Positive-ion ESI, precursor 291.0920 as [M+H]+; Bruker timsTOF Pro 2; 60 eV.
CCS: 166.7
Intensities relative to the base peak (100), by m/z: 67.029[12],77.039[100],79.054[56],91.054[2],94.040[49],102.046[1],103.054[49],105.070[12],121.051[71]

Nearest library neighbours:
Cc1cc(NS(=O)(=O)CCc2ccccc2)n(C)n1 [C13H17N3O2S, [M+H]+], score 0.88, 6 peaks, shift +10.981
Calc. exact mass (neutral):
290.0837
Which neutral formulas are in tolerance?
C13H20ClO3P (+3.0 ppm), C13H14N4O2S (+3.4 ppm), C9H19FO7S (+4.0 ppm), C10H18ClF3N2S (+5.5 ppm), C10H20F2O3S2 (+8.7 ppm); 49 CHNOPSFCl formulas within 10 ppm
Give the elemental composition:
C13H14N4O2S
Which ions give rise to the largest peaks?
121.051 C5H5N4+, 103.054 C8H7+, 94.040 C4H4N3+, 79.054 C6H7+, 77.039 C6H5+
What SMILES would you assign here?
O=S(=O)(Nc1c(C#N)cnn1C)c1cccc(CC)c1
